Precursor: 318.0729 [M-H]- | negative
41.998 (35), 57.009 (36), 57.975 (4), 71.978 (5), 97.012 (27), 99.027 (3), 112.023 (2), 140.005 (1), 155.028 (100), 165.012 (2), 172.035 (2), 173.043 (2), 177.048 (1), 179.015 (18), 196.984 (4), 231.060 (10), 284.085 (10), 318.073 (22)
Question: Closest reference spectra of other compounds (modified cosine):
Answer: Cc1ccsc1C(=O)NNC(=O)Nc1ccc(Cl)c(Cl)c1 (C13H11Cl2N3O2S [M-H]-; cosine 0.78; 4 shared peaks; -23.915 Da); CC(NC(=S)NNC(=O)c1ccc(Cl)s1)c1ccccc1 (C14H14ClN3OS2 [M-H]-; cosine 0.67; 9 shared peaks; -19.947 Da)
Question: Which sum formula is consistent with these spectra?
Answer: C15H17N3OS2
Question: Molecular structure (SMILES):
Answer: Cc1cc(C(=O)NNC(=S)NC(C)c2ccccc2)cs1
Question: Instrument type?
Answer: Orbitrap ID-X, MSn scans merged into one pseudo-MS2
Question: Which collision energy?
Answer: stepped or merged NCE 20/30/40/60
